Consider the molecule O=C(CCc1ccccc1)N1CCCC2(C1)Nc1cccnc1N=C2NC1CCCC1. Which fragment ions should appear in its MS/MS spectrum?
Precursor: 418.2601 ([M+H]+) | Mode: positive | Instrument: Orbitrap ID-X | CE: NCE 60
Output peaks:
82.065	29 [C5H8N+]
91.054	46 [C7H7+]
105.070	172 [C8H9+]
108.055	25
110.071	27
133.063	88 [C7H7N3+]
134.071	37 [C7H8N3+]
146.071	213 [C8H8N3+]
160.087	53 [C9H10N3+]
172.087	78 [C10H10N3+]
174.103	1000 [C10H12N3+]
184.087	40 [C11H10N3+]
187.098	121 [C10H11N4+]
191.129	386 [C10H15N4+]
201.113	312 [C11H13N4+]
214.122	45 [C14H16NO+]
224.118	32 [C14H14N3+]
255.160	31 [C15H19N4+]
305.176	65 [C19H21N4+]
323.187	79 [C19H23N4O+]
